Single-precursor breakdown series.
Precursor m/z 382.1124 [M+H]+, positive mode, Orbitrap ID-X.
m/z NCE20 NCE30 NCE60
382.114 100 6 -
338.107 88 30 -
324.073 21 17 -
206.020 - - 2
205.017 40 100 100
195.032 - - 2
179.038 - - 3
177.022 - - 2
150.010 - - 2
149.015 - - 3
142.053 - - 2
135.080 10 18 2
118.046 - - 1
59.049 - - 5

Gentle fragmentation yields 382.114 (C19H18BClN3O3+) as the main ion, while stronger fragmentation makes 205.017 (C10H6ClN2O+) the main ion.
FORMULA	C19H17BClN3O3
SMILES	CC1(C)OB(O)c2cc(NC(=O)c3ccc(-n4cccn4)cc3Cl)ccc21
